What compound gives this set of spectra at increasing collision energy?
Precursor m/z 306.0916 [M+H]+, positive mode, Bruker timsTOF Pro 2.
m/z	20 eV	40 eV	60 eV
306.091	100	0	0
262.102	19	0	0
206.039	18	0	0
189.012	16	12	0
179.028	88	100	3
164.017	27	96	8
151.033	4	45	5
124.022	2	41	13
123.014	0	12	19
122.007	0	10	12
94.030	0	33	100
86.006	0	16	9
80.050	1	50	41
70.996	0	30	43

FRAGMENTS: 262.102 C13H16N3OS+; 206.039 C9H8N3OS+; 164.017 C8H6NOS+; 124.022 C6H6NS+; 123.014 C6H5NS+; 122.007 C6H4NS+; 86.006 C3H4NS+
FORMULA: C14H15N3O3S
SMILES: CC(C)(C)c1nn(Cc2csc(-c3ccoc3)n2)c(=O)o1
